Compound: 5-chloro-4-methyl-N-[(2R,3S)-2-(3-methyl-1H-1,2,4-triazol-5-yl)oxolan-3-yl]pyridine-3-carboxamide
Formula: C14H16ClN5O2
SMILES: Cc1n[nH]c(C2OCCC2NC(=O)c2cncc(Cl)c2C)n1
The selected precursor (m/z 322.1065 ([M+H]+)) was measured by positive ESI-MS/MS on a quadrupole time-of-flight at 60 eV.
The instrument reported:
#m/z  INTENSITY [%]
72.984  22
84.056  5
90.034  39
91.042  21
99.000  66
110.035  7
124.088  7
126.011  100
154.006  7
